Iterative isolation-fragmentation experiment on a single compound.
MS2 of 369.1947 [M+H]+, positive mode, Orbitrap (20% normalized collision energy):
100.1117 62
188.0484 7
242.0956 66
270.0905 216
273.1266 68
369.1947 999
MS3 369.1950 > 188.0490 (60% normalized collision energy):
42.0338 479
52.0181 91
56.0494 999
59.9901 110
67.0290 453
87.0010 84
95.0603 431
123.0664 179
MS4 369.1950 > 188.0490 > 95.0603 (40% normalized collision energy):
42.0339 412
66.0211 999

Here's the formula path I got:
C17H29N4O3S+ -(C11H19NO)-> C6H10N3O2S+ -(CH3NO2S)-> C5H7N2+
- What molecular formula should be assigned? C17H28N4O3S
- Annotation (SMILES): CCn1cnc(S(=O)(=O)N2CCC(C(=O)N3CCC(C)CC3)CC2)c1
